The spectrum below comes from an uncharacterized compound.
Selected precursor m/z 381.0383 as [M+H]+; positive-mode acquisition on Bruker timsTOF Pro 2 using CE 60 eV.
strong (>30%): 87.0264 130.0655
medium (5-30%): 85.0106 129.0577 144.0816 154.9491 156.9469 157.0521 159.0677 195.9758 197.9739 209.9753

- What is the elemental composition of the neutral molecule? C15H17BrN4OS
- Structure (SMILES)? Cc1c(C(=O)N(C)C2CCSC2)nnn1-c1cccc(Br)c1
- What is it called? 1-(3-bromophenyl)-N,5-dimethyl-N-(thiolan-3-yl)-1H-1,2,3-triazole-4-carboxamide
